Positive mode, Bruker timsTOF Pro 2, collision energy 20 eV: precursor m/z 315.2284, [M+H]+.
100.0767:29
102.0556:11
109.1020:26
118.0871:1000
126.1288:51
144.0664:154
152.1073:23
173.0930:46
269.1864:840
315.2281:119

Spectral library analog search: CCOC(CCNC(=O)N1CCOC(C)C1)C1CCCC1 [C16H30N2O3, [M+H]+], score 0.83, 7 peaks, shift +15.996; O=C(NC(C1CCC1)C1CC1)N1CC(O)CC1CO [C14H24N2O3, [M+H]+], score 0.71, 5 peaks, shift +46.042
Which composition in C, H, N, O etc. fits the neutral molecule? C16H30N2O4
Which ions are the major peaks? 269.1864 C14H25N2O3+; 173.0930 C7H13N2O3+; 144.0664 C6H10NO3+; 126.1288 C8H16N+; 118.0871 C5H12NO2+
Which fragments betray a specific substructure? 100.0767 = methylene-morpholinium
RDB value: 3
What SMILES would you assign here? CCOC(CCNC(=O)N1CCOCC1CO)C1CCCC1
